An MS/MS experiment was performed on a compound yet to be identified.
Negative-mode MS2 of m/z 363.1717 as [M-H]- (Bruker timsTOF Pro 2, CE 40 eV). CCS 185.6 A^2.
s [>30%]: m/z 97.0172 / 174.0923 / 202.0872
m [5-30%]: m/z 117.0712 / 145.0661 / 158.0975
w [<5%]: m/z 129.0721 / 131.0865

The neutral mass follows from [M-H]- as 363.1717 + 1.0073 = 364.1790 Da.
My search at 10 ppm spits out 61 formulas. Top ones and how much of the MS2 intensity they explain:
C22H24N2O3 +0.8 ppm, 100%
C12H22F2N8O3 +1.9 ppm, 100%
C19H25FN2O4 -2.4 ppm, 100%
C17H25ClN6O +3.1 ppm, 100%
Parsimony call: C22H24N2O3 (+0.8 ppm, RDBE 12) beats C12H22F2N8O3, which covers the fragments equally but needs more heteroatom kinds.
Consistent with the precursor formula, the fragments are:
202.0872 C12H12NO2-, loss of C10H11NO
174.0923 C11H12NO-, loss of C11H11NO2
158.0975 C11H12N-, loss of C11H11NO3
145.0661 C10H9O-, loss of C12H14N2O2
117.0712 C9H9-, loss of C13H14N2O3
97.0172 C4H3NO2-, loss of C18H20NO
Formula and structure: C22H24N2O3; COC(=O)C(Cc1c[nH]c2ccccc12)NC(=O)CCc1ccc(C)cc1
